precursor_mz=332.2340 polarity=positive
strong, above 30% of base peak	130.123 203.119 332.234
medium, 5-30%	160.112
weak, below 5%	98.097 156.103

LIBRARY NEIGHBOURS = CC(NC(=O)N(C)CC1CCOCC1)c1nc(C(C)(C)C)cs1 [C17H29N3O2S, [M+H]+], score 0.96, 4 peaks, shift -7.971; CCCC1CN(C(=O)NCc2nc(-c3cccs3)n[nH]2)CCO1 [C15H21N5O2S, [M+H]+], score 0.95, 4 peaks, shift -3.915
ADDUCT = [M+H]+
FORMULA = C19H29N3O2
GROUPS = methoxy, aniline nitrogen, urea, benzene ring, piperidine
NAME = 3-methoxy-4-methyl-N-(1-phenylpiperidin-4-yl)piperidine-1-carboxamide
SMILES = C1(C)CCN(C(=O)NC2CCN(c3ccccc3)CC2)CC1OC
INSTRUMENT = Bruker timsTOF Pro 2
COLLISION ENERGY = 20 eV
CCS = 181.0
